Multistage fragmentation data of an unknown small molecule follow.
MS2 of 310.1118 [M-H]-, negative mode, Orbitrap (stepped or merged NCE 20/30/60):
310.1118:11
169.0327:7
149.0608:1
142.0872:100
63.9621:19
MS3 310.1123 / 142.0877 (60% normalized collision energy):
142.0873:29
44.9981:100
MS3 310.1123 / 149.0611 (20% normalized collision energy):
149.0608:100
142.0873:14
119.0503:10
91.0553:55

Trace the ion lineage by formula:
C15H20NO4S-, minus C8H8O2S gives C7H12NO2-
FORMULA	C15H21NO4S
SMILES	CCC1(C(=O)O)CCCN1S(=O)(=O)Cc1cccc(C)c1
